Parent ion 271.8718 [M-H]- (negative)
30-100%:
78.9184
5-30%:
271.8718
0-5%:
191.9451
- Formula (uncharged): C8H5Br2N
- Degrees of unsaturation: 6
- What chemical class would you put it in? Organoheterocyclic compounds > Indoles and derivatives
- Structure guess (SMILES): c1c[nH]c2cc(Br)cc(Br)c12
- Title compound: 4,6-dibromo-1H-indole
- MS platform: Orbitrap ID-X
- Which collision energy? 45% (normalized)
